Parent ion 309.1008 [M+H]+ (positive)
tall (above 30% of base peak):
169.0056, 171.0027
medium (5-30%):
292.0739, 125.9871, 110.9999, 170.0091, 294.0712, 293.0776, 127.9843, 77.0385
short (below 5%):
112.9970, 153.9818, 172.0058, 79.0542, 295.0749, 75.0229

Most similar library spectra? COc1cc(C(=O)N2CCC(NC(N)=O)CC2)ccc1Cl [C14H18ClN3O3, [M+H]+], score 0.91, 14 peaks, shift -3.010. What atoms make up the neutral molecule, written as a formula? C15H17ClN2O3. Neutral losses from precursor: H3N (ammonia) to 292.0739. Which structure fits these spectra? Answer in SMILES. COc1cc(Cl)ccc1C(=O)N1C2CCC1(C(N)=O)CC2. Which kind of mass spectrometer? Bruker timsTOF Pro 2. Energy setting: 20/40/60 eV combined. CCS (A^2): 168.1.
